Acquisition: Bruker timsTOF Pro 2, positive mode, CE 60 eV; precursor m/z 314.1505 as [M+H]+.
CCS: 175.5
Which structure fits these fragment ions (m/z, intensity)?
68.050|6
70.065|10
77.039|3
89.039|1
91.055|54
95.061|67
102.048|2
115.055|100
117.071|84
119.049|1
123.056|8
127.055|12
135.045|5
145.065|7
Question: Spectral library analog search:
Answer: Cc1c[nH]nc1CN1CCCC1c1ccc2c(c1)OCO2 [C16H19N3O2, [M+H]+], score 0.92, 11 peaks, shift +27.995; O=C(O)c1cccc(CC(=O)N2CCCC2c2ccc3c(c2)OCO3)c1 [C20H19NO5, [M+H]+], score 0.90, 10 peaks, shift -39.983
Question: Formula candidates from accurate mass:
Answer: C17H19N3O3 (+1.9 ppm), C13H23F3NO2P (+4.4 ppm), C8H24N7O2PS (-5.6 ppm), C15H18F3N3O (+9.7 ppm); 35 CHNOPSFCl formulas within 10 ppm
Question: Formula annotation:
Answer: C17H19N3O3
Question: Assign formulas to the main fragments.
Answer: 117.071 C9H9+; 115.055 C9H7+; 95.061 C5H7N2+
Question: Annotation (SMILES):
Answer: Cn1cc(CC(=O)N2CCCC2c2ccc3c(c2)OCO3)cn1
Question: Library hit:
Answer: 1-[2-(1,3-dioxaindan-5-yl)pyrrolidin-1-yl]-2-(1-methyl-1H-pyrazol-4-yl)ethan-1-one
